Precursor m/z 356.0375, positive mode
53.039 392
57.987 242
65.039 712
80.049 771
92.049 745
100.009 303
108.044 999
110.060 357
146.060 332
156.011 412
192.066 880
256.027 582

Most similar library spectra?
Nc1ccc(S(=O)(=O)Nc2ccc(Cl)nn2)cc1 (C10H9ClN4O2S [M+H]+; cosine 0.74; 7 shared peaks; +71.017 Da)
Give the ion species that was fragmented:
[M+H]+
Which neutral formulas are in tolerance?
C13H13N3O5S2 (+1.6 ppm), C14H15ClN3O2PS (-2.5 ppm), C15H15Cl2N3OS (-3.0 ppm), C11H10N5O7P (-4.4 ppm); 64 CHNOPSFCl formulas within 5 ppm
Formula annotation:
C13H13N3O5S2
MS2 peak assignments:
256.027 C10H10NO5S+, 192.066 C10H10NO3+, 156.011 C6H6NO2S+, 146.060 C9H8NO+, 100.009 C3H4N2S+, 92.049 C6H6N+
Present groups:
carboxylic acid, amide, sulfonamide, benzene ring, thiazole
Tentative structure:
O=C(O)CCC(=O)Nc1ccc(S(=O)(=O)Nc2nccs2)cc1
Exam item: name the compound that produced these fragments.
succinylsulfathiazole
MS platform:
Orbitrap ID-X, MSn scans merged into one pseudo-MS2
Energy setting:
stepped or merged NCE 20/30/40/60
